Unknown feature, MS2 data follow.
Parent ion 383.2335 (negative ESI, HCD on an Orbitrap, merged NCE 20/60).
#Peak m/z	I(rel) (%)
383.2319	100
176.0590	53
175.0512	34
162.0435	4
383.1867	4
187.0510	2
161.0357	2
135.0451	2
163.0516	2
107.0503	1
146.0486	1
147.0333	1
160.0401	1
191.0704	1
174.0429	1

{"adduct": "[M-H]-", "formula": "C23H32N2O3", "smiles": "CC1CCC2C(C)(C)C(O)CCC2(C)C12Cc1c(O)cc3c(c1O2)C(N)=NC3"}
